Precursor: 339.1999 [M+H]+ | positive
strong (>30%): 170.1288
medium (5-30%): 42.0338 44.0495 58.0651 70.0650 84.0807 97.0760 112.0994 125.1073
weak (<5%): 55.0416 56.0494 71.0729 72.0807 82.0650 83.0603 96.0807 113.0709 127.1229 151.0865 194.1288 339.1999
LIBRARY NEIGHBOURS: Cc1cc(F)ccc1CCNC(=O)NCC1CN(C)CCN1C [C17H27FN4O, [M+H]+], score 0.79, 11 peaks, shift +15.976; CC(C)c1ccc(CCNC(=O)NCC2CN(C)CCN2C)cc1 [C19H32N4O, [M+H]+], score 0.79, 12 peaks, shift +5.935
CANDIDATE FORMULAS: C12H22N10O2 (-0.3 ppm), C14H25F3N4O2 (-1.0 ppm), C19H30O3S (+3.1 ppm), C11H26N6O6 (+3.7 ppm); 13 CHNOPSFCl formulas within 5 ppm
FORMULA: C14H25F3N4O2
PRECURSOR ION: C14H26F3N4O2+
DIAGNOSTIC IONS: 84.0807 = tetrahydropyridinium (piperidine type)
RDBE: 3
GROUPS: alcohol, tertiary amine, urea, piperidine, piperazine, trifluoromethyl
SMILES: CN1CCN(C)C(CNC(=O)N2CCC(O)(C(F)(F)F)CC2)C1
INSTRUMENT: Orbitrap ID-X, MSn scans merged into one pseudo-MS2
COLLISION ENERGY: NCE 20/30/40/60 merged
